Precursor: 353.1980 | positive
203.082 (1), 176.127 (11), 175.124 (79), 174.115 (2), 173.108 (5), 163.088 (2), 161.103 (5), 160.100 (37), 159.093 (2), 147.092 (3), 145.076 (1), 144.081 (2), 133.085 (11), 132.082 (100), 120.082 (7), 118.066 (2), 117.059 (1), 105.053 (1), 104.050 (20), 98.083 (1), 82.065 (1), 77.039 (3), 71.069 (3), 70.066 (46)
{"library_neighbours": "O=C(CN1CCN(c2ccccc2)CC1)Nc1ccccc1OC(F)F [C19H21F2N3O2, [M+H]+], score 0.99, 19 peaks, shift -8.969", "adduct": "[M+H]+", "neutral_mass": "352.1899", "formula": "C20H24N4O2", "precursor_ion": "C20H25N4O2+", "fragments": "175.124 C11H15N2+; 132.082 C9H10N+; 70.066 C4H8N+", "diagnostic_ions": "77.039 = phenyl", "groups": "amide; tertiary amine; aniline nitrogen; benzene ring; piperazine", "smiles": "CNC(=O)c1cccc(NC(=O)CN2CCN(c3ccccc3)CC2)c1", "name": "N-methyl-3-[2-(4-phenylpiperazin-1-yl)acetamido]benzamide", "instrument": "Bruker timsTOF Pro 2", "collision_energy": "40 eV", "ccs": "189.5"}
